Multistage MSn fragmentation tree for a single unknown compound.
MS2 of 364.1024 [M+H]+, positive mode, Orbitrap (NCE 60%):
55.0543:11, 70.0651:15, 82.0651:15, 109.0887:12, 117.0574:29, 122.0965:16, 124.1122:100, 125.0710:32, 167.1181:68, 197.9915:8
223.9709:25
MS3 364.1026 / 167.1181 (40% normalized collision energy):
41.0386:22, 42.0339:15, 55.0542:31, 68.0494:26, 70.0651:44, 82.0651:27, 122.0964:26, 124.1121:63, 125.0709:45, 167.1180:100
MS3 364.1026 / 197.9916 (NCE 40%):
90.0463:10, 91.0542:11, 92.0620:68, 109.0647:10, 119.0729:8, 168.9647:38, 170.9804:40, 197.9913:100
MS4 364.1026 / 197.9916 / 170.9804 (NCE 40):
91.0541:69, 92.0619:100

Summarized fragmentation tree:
C17H23BrN3O+, minus C8H8BrN gives C9H15N2O+
C17H23BrN3O+, minus C9H14N2O gives C8H9BrN+, minus CHN gives C7H8Br+
What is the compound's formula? C17H22BrN3O. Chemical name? 5-bromo-N-(1-cyclopropyl-4-methylpyrrolidin-3-yl)-2,3-dihydro-1H-isoindole-2-carboxamide. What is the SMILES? CC1CN(C2CC2)CC1NC(=O)N1Cc2ccc(Br)cc2C1.
